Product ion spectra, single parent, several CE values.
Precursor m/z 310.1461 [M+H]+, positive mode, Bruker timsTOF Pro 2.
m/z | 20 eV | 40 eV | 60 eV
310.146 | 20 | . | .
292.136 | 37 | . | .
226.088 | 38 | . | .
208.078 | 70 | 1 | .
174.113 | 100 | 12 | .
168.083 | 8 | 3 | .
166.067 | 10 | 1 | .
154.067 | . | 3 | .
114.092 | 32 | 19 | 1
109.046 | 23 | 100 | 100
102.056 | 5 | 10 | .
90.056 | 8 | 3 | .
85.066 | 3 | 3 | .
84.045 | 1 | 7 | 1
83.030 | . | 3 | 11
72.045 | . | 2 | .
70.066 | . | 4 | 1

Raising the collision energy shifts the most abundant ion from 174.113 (C8H16NO3+) to 109.046 (C7H6F+).
1. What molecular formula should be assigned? C16H20FNO4
2. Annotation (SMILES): O=C(O)CCN(C(=O)Cc1ccccc1F)C1CCOCC1
